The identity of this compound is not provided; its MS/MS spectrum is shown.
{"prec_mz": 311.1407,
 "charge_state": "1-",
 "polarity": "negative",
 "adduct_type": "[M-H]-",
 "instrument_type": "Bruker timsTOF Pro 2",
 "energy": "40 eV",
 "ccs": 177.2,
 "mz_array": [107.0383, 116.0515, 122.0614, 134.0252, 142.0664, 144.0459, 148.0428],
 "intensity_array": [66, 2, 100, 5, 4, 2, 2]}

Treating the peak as [M-H]- leaves a neutral of 311.1407 + 1.0073 = 312.1480 Da.
A 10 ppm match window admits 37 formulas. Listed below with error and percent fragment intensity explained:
C11H20N8OS -0.3 ppm, 100%
C15H21FN2O4 -1.8 ppm, 100%
C18H20N2O3 +1.9 ppm, 100%
C13H21ClN6O +4.6 ppm, 100%
C12H21N6O2P +5.2 ppm, 100%
Candidate C18H20N2O3 preferred (+1.9 ppm, RDBE 10); candidates such as C11H20N8OS achieve the same coverage only with more heteroatom kinds.
With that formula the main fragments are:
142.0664 C10H8N-, loss of C8H11NO3
134.0252 C7H4NO2-, loss of C11H15NO
122.0614 C7H8NO-, loss of C11H11NO2
107.0383 C6H5NO-, loss of C12H14NO2
These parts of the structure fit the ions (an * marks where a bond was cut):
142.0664 *CN1CC(*)Cc2ccccc21
134.0252 *Oc1cccc(NC(*)=O)c1
122.0614 *Nc1cccc(OC)c1
107.0383 *Nc1cccc(O*)c1
So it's COc1cccc(NC(=O)CN2CC(O)Cc3ccccc32)c1, which fits C18H20N2O3.
